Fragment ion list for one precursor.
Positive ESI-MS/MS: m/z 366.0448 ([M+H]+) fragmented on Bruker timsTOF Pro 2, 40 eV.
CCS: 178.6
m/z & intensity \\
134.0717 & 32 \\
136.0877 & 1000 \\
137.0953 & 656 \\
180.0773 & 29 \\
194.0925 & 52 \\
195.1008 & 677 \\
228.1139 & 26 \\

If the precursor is [M+H]+, then M = 366.0448 - 1.0073 = 365.0375 Da.
The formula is C15H16BrN3O3 (+0.1 ppm, RDBE 9).
Fragment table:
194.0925 C9H12N3O2+, loss of C6H5BrO
136.0877 C7H10N3+, loss of C8H7BrO3
134.0717 C7H8N3+, loss of C8H9BrO3
Bond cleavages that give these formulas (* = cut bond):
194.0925 *Cc1nnc2n1CC(C(=O)OC)CC2
136.0877 *Cc1nnc2n1CC(*)CC2
134.0717 *Cc1nnc2n1CC(*)CC2
It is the C15H16BrN3O3 compound drawn as COC(=O)C1CCc2nnc(COc3ccc(Br)cc3)n2C1.
